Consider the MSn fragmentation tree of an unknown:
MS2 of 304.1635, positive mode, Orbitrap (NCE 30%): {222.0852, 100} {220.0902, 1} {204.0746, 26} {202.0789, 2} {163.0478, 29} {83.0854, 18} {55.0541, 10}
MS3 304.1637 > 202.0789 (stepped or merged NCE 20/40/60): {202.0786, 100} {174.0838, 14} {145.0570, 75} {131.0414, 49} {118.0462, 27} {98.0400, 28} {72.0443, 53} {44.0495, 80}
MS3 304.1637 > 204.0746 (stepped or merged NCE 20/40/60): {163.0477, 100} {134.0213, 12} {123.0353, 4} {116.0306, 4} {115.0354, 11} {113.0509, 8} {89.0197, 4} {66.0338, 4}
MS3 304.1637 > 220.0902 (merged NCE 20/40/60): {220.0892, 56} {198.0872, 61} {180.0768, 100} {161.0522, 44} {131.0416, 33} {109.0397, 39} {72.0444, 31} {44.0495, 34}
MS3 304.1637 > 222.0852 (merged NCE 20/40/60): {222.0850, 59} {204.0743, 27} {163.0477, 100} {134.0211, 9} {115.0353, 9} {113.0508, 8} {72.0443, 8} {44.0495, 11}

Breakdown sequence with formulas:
C14H21F3N3O+ -(C6H11F)-> C8H10F2N3O+
C14H21F3N3O+ -(C6H12O)-> C8H9F3N3+
C14H21F3N3O+ -(C6H10)-> C8H11F3N3O+
The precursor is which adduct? [M+H]+. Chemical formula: C14H20F3N3O. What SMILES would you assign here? Cc1cc(C(F)(F)F)nn1CC(=O)N(C)C1CCCCC1. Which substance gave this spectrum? N-cyclohexyl-N-methyl-2-[5-methyl-3-(trifluoromethyl)-1H-pyrazol-1-yl]acetamide.
